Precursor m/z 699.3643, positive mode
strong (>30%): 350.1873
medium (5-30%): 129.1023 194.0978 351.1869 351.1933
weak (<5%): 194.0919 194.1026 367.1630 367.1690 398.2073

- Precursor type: [2M+H]+
- Which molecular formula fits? C21H23N3O2
- Product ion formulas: 350.1873 C21H24N3O2+; 194.0978 C14H12N+; 129.1023 C6H13N2O+
- Structure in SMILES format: NC(=O)C1CCN(C(=O)CNc2ccc3c(c2)Cc2ccccc2-3)CC1
- Known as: 1-{2-[(9H-fluoren-2-yl)amino]acetyl}piperidine-4-carboxamide
- Instrument: Bruker timsTOF Pro 2
- CE: 40 eV
- Collision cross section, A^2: 260.3
